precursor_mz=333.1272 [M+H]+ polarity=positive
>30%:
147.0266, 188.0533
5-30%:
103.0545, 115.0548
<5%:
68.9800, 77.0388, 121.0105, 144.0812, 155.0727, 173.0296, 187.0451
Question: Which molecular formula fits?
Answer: C17H20N2O3S
Question: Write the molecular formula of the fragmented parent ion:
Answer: C17H21N2O3S+
Question: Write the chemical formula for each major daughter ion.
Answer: 188.0533 C11H10NS+, 173.0296 C10H7NS+, 68.9800 C3HS+
Question: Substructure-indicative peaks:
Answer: 77.0388 = phenyl
Question: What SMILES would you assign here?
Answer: Cc1nc(-c2cccc(CNC(=O)C3(O)CCOCC3)c2)cs1
Question: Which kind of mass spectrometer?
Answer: Bruker timsTOF Pro 2
Question: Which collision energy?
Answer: 60 eV
Question: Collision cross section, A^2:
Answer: 175.1
